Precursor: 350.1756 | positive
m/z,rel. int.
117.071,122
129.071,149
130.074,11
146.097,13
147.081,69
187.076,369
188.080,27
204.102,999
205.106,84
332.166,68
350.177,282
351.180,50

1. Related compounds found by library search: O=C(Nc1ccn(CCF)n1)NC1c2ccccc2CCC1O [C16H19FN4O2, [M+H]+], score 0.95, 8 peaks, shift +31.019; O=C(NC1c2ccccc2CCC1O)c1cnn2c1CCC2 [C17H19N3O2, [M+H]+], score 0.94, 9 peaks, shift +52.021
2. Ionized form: [M+H]+
3. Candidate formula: C22H23NO3
4. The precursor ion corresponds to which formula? C22H24NO3+
5. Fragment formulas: 332.166 C22H22NO2+; 204.102 C12H14NO2+; 187.076 C12H11O2+; 147.081 C10H11O+; 129.071 C10H9+; 117.071 C9H9+
6. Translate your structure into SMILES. c1cc(C)c2c(C)c(C(=O)NC3(CO)Cc4ccccc4C3)oc2c1C
7. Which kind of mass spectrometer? Bruker timsTOF Pro 2
8. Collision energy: 20 eV
9. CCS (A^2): 186.6
